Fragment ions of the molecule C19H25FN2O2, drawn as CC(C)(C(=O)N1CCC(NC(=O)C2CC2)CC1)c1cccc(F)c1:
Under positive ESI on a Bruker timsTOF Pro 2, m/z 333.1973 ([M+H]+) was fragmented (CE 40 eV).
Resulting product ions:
mass/charge	rel_int (%)	assignment
169.1345	7	C9H17N2O+
137.0765	100	C9H10F+
109.0450	59	C7H6F+
101.1076	2	C5H13N2+
84.0809	8	C5H10N+
